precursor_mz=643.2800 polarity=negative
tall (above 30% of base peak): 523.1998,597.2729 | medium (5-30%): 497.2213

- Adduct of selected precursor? [M+HCOO]-
- Enter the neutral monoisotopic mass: 598.2825
- Candidate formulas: C26H49Cl2FN6S2 (-0.5 ppm), C19H49Cl2N10O3PS (-1.1 ppm), C31H42N4O6S (-1.2 ppm), C25H44ClF5N2O6 (+1.7 ppm), C25H45F6N2O3PS (+4.2 ppm); 253 CHNOPSFCl formulas within 5 ppm
- Formula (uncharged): C31H42N4O6S
- Which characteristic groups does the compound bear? amide, ketone, phenol, carbamate, benzene ring, pyrrolidine, thiazole
- Top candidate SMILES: CC(C(=O)NC(C(=O)N1CCCC1c1nc(C(=O)c2cccc(O)c2)cs1)C1CCCCC1)N(C)C(=O)OC(C)(C)C
- Compound: cIAP1 ligand 1
- MS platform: Orbitrap ID-X
- Collision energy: NCE 15%
